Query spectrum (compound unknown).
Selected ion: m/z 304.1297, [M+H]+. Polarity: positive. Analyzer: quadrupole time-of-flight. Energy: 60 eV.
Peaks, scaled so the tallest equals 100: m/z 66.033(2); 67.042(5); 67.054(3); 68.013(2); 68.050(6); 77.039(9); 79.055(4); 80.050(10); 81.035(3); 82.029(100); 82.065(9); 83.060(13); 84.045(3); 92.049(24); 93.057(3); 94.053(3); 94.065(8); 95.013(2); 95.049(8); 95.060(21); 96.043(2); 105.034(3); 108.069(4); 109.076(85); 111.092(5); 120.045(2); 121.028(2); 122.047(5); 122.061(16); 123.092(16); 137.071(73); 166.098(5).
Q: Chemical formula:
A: C15H17N3O4
Q: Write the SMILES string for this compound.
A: CCc1nn(C)cc1C(=O)N1CCc2occc2C1C(=O)O
